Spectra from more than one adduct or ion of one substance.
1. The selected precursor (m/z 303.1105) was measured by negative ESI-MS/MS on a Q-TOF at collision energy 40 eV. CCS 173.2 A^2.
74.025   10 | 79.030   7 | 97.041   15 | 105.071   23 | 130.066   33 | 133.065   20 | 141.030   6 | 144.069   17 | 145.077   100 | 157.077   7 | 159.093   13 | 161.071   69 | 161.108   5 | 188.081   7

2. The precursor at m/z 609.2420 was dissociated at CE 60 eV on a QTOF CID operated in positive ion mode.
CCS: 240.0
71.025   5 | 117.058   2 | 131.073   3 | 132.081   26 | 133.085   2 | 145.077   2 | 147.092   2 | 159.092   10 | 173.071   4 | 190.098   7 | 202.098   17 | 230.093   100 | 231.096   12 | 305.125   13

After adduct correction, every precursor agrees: 304.1178 from 303.1105 as [M-H]-; 304.1174 from 609.2420 as [2M+H]+.
Write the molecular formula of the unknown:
C14H16N4O4
Label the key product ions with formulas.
from the [2M+H]+ precursor, 230.093 C12H12N3O2+; 202.098 C11H12N3O+; 190.098 C10H12N3O+; 173.071 C10H9N2O+
Please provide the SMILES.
Cc1ccc(C)c(-n2cnc(=O)n2CC(=O)NCC(=O)O)c1
Title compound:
2-{2-[2-(2,5-dimethylphenyl)-5-oxo-2,5-dihydro-1H-1,2,4-triazol-1-yl]acetamido}acetic acid
